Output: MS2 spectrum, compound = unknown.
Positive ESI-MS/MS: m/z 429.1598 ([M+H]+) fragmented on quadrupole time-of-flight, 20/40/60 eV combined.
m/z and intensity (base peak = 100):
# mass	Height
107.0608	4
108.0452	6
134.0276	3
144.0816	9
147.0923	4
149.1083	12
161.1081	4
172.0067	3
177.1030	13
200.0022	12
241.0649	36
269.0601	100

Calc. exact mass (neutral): 428.1518. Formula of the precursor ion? C21H25N4O4S+. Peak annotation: 200.0022 C7H6NO4S+; 161.1081 C10H13N2+; 144.0816 C10H10N+; 108.0452 C6H6NO+; 107.0608 C6H7N2+. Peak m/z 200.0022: C7H6NO4S+. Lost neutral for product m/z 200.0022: C14H19N3. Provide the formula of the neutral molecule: C21H24N4O4S. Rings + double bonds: 12. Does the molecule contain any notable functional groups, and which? amide, sulfonamide, benzene ring, pyridine, indole, pyrrolidine. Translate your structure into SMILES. c1cc(S(=O)(=O)N2CCCC2)cn(CC(=O)NCCc2c[nH]c3ccccc23)c1=O.
